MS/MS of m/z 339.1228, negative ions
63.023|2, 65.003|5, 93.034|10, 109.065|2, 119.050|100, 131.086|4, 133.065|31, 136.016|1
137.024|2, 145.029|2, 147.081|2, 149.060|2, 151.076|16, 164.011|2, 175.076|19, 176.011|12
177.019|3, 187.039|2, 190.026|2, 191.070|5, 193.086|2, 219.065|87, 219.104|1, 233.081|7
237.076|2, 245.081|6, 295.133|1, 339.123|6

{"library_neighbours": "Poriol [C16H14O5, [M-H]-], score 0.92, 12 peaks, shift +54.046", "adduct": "[M-H]-", "formula": "C20H20O5", "fragments": "219.065 C12H11O4-, 175.076 C11H11O2-, 151.076 C9H11O2-, 133.065 C9H9O-, 119.050 C8H7O-", "groups": "ketone; phenol; benzene ring; prenyl", "smiles": "c1(O)ccc(C2CC(=O)c3c(O)cc(O)c(CC=C(C)C)c3O2)cc1", "name": "8-Prenylnaringenin", "reported_from": "Humulus lupulus, Sophora tomentosa, Sophora flavescens, Sophora alopecuroides and 16 more", "instrument": "Orbitrap ID-X", "collision_energy": "NCE 45%"}
